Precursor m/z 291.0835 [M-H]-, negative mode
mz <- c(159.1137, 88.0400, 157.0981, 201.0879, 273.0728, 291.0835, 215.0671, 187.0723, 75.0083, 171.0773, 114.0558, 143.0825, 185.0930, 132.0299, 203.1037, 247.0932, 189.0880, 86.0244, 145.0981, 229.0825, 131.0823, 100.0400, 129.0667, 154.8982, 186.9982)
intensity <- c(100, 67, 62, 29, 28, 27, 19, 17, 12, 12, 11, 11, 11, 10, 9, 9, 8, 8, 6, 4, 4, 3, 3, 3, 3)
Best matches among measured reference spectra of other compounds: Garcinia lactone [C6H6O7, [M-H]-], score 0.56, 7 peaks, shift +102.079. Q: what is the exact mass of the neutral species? 292.0907. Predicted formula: C10H16N2O8. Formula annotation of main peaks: 273.0728 C10H13N2O7-, 215.0671 C8H11N2O5-, 201.0879 C8H13N2O4-, 187.0723 C7H11N2O4-, 171.0773 C7H11N2O3-, 159.1137 C7H15N2O2-, 157.0981 C7H13N2O2-, 88.0400 C3H6NO2-. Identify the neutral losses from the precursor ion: H2O (water) to 273.0728. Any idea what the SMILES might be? O=C(O)CN(CCN(CC(=O)O)CC(=O)O)CC(=O)O. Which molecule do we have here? EDTA. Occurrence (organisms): Perilla frutescens, Microcystis aeruginosa. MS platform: Orbitrap ID-X. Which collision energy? NCE 30%.
